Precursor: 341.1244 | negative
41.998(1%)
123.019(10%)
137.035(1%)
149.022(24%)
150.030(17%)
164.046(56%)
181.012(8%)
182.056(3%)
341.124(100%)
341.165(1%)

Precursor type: [M-H]-. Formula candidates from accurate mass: C11H19N8O3P (-0.3 ppm), C10H15FN10O3 (+1.2 ppm), C15H20F2N4OS (-2.7 ppm), C17H18N4O4 (-3.3 ppm); 32 CHNOPSFCl formulas within 5 ppm. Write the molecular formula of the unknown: C17H18N4O4. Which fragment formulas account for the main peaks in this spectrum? 164.046 C7H6N3O2-; 150.030 C6H4N3O2-; 149.022 C6H3N3O2-. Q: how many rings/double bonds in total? 11. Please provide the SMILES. CCOc1ccc(CNC(=O)Cn2cnc3onc(C)c3c2=O)cc1. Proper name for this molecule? N-[(4-ETHOXYPHENYL)METHYL]-2-{3-METHYL-4-OXO-4H,5H-[1,2]OXAZOLO[5,4-D]PYRIMIDIN-5-YL}ACETAMIDE. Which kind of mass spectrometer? Orbitrap ID-X. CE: 20% (normalized).
